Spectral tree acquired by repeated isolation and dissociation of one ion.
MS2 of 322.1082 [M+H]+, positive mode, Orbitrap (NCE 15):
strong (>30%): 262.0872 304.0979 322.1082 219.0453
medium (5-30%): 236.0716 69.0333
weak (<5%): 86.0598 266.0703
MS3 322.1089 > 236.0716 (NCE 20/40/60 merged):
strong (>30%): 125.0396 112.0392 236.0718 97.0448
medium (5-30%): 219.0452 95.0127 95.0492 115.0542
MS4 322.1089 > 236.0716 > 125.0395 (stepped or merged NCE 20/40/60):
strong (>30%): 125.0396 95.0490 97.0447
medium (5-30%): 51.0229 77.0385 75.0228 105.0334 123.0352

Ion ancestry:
C16H17FNO5+ -(C4H6O2)-> C12H11FNO3+ -(C5H5NO2)-> C7H6FO+
formula: C16H16FNO5
smiles: CC(CC(=O)O)NC(=O)c1ccc(COc2ccc(F)cc2)o1
